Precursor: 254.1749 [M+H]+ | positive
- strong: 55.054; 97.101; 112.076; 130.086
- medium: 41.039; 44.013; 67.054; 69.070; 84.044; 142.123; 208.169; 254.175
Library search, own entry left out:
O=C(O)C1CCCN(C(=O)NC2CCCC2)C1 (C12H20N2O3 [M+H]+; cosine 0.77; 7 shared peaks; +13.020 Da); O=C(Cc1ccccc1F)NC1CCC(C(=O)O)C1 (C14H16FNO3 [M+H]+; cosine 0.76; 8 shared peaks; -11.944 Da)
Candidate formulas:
C12H25F2NS (+0.2 ppm), C14H23NO3 (-0.7 ppm), C9H24ClN5O (+2.7 ppm), C7H23N7OS (-3.4 ppm), C8H24N5O2P (+3.4 ppm)
What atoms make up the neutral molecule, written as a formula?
C14H23NO3
Assign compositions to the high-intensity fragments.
208.169 C13H22NO+, 130.086 C6H12NO2+, 112.076 C6H10NO+, 97.101 C7H13+, 69.070 C5H9+, 67.054 C5H7+, 55.054 C4H7+, 44.013 CH2NO+
Give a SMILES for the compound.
O=C(O)C1CCC(NC(=O)C2CCCCCC2)C1
Instrument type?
Orbitrap ID-X, MSn scans merged into one pseudo-MS2
Energy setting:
stepped or merged NCE 20/30/40/60
